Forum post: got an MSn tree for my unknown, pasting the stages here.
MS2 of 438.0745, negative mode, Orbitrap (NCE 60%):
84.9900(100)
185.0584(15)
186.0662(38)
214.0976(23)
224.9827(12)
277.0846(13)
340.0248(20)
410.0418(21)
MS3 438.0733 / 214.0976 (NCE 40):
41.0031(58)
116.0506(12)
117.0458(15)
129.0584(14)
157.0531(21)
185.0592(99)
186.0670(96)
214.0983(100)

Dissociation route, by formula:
C19H15F3N3O4S-, minus C7H3F3O3S gives C12H12N3O-
1. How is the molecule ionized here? [M-H]-
2. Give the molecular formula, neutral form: C19H16F3N3O4S
3. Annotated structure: CCOc1ccc(-c2cccc(NS(=O)(=O)c3ccc(OC(F)(F)F)cc3)c2)nn1
